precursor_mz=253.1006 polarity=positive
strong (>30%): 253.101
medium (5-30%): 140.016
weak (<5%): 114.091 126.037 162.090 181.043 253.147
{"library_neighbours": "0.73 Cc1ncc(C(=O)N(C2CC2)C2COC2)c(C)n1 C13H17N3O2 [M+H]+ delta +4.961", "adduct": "[M+H]+", "candidate_formulas": "C12H16N2O2S (+0.3 ppm), C10H10F2N6 (-0.7 ppm), C12H13F5 (-1.7 ppm), C11H18ClFO3 (+1.9 ppm), C9H14F2N2O4 (+4.6 ppm); 9 CHNOPSFCl formulas within 5 ppm", "formula": "C12H16N2O2S", "precursor_ion": "C12H17N2O2S+", "fragments": "140.016 C6H6NOS+", "smiles": "Cc1nsc(C)c1C(=O)N(C1CC1)C1COC1", "instrument": "Orbitrap ID-X", "collision_energy": "20% (normalized)"}
